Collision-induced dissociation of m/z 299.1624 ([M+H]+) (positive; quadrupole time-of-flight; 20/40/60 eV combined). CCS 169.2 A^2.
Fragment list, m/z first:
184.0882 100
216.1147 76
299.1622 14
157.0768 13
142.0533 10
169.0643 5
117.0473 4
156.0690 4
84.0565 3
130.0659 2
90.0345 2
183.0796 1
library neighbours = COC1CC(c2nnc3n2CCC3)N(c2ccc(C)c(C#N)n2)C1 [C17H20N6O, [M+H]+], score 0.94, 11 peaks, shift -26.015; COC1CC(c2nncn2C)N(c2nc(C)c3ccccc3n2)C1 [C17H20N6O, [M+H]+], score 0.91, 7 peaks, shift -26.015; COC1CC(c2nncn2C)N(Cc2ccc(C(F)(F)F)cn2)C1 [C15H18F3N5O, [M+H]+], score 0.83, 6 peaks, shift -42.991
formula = C15H18N6O
fragments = 216.1147 C12H14N3O+, 184.0882 C11H10N3+, 157.0768 C10H9N2+
smiles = C1C(OC)CN(c2ccc(C)c(C#N)n2)C1c1nncn1C
